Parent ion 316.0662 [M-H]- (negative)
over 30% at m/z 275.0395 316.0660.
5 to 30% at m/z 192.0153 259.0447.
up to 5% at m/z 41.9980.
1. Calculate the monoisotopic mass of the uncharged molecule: 317.0747
2. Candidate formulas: C10H17F2NO6S (-3.1 ppm), C14H12FN5OS (-3.7 ppm), C8H11F4N5O4 (-3.9 ppm); 27 CHNOPSFCl formulas within 5 ppm
3. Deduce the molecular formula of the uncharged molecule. C14H12FN5OS
4. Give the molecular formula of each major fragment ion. 192.0153 C9H5FN2S-
5. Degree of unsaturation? 11
6. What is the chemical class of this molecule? Azoles / Thiazoles
7. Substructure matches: benzene ring, thiazole, aryl fluoride
8. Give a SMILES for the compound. CC(=NNc1nc(-c2ccc(F)cc2)cs1)c1nonc1C
9. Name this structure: N-[4-(4-Fluoro-phenyl)-3H-thiazol-2-ylidene]-N'-[1-(4-methyl-furazan-3-yl)-ethylidene]-hydrazine
10. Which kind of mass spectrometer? Orbitrap ID-X
11. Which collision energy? NCE 20%
